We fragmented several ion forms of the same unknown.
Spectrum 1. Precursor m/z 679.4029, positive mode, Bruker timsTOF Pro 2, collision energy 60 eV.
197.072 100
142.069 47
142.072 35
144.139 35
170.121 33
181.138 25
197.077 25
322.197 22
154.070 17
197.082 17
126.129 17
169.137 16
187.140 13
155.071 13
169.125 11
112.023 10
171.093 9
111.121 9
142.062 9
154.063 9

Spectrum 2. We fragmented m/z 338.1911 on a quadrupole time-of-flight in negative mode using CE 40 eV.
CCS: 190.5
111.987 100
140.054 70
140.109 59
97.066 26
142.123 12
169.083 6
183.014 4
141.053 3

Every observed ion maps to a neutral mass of 339.1978 from 679.4029 as [2M+H]+; 339.1984 from 338.1911 as [M-H]-.
Formula	C17H29N3O2S
Fragments	from the [2M+H]+ precursor, 170.121 C9H16NO2+, 169.137 C9H17N2O+, 144.139 C8H18NO+, 142.069 C7H12NS+, 126.129 C8H16N+
Smiles	C1CCC(CN(C)C(=O)NCc2cnc(CC(C)C)s2)C(O)C1
